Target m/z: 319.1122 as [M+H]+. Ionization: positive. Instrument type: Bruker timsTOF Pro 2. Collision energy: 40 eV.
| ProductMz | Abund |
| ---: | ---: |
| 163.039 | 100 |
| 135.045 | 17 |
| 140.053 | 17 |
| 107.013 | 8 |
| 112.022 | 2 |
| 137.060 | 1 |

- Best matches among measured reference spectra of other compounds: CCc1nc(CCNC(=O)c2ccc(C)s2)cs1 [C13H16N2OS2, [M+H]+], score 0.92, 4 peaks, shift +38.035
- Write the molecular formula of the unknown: C16H18N2O3S
- Annotated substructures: amide; benzene ring; thiazole
- Give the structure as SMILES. CCC(NC(=O)c1ccc2c(c1)OCCO2)c1nc(C)cs1
- Assigned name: N-[1-(4-methyl-1,3-thiazol-2-yl)propyl]-2,3-dihydro-1,4-benzodioxine-6-carboxamide
